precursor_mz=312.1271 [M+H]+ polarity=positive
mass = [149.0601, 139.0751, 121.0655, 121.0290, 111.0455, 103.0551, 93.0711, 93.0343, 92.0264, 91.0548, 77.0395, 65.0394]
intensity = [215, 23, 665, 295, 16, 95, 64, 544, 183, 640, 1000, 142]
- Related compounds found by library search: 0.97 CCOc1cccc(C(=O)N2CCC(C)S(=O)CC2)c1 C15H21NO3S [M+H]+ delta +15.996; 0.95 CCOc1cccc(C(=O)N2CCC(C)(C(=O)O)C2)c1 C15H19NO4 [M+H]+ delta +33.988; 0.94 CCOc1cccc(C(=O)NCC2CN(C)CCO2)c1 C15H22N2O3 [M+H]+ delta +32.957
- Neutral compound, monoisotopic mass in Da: 311.1191
- what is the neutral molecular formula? C15H21NO4S
- Fragment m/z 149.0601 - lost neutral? C6H13NO2S
- Unsaturation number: 6
- Structure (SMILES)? CCOc1cccc(C(=O)N2CCCC(S(C)(=O)=O)C2)c1
- MS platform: Bruker timsTOF Pro 2
- Collision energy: 60 eV
- Collision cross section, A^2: 170.8
